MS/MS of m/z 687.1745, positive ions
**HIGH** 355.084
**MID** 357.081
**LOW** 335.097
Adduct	[2M+Na]+
Formula	C17H17ClN2O3
Rdbe	10
Instrument	Bruker timsTOF Pro 2
Collision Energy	stepped 20/40/60 eV
Ccs	254.7
